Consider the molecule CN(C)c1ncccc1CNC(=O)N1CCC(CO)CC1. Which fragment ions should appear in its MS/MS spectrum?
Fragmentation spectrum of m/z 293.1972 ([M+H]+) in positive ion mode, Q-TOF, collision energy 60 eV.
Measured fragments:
65.0390 12
80.0499 4
91.0543 2
92.0500 100
94.0653 6
107.0603 3
108.0686 8
108.0814 3
117.0572 3
118.0656 2
119.0604 5
120.0682 3
121.0766 4
123.0922 9
135.0924 29
